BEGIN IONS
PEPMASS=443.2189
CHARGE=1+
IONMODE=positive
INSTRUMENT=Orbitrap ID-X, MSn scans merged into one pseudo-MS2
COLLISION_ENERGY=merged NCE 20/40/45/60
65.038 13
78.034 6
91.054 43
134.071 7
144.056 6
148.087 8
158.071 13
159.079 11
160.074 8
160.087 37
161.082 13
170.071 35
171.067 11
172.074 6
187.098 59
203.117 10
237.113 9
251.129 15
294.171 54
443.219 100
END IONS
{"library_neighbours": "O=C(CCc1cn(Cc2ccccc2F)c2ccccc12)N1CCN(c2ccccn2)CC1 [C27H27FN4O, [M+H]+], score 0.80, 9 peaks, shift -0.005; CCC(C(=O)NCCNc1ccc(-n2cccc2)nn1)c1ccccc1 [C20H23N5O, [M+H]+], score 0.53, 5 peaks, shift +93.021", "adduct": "[M+H]+", "candidate_formulas": "C25H26N6O2 (-0.2 ppm), C27H29F3O2 (-0.8 ppm), C22H30ClF3N4 (+1.2 ppm), C22H27FN6O3 (-2.8 ppm); 73 CHNOPSFCl formulas within 5 ppm", "formula": "C25H26N6O2", "class": "Benzene and substituted derivatives", "smiles": "COc1ccc(NC(=O)N2CCC3(C2)Nc2cccnc2N=C3NCc2ccccc2)cc1"}
